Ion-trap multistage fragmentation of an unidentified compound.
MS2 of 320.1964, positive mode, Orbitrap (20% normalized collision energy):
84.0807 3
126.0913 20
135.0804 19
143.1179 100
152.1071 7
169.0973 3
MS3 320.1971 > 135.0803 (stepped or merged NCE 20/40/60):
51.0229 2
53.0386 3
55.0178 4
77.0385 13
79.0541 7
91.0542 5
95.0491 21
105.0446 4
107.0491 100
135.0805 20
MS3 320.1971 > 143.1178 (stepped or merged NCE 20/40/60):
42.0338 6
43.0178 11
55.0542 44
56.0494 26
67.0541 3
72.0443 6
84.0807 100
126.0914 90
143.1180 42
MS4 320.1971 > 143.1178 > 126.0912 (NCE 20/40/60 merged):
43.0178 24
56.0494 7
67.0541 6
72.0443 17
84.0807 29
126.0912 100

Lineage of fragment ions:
C17H26N3O3+ -(C8H15N3O2)-> C9H11O+
C17H26N3O3+ -(C10H11NO2)-> C7H15N2O+ -(H3N)-> C7H12NO+
{"adduct": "[M+H]+", "formula": "C17H25N3O3", "smiles": "CC(=O)N1CCC(NC(=O)NC(C)Cc2ccc(O)cc2)CC1"}
